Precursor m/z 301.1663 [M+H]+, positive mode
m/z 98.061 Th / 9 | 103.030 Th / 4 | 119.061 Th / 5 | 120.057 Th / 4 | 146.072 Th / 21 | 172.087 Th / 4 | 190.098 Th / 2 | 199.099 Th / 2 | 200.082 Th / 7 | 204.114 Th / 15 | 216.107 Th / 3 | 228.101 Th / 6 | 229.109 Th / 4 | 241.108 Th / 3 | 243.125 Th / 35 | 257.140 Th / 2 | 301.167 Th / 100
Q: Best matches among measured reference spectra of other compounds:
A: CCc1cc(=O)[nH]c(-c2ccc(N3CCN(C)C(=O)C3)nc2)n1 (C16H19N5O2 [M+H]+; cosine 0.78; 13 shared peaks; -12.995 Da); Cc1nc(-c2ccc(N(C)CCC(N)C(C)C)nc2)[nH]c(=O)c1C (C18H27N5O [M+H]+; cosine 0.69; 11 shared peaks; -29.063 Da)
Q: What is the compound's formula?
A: C16H20N4O2
Q: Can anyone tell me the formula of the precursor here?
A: C16H21N4O2+
Q: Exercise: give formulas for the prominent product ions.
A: 243.125 C13H15N4O+, 229.109 C12H13N4O+, 200.082 C11H10N3O+, 172.087 C10H10N3+, 146.072 C8H8N3+, 119.061 C7H7N2+, 103.030 C6H3N2+, 98.061 C5H8NO+
Q: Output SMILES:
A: CCc1cc(=O)[nH]c(-c2ccc(N3CCOCC3C)nc2)n1
Q: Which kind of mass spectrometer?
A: Bruker timsTOF Pro 2
Q: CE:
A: stepped 20/40/60 eV
Q: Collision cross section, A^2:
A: 176.8
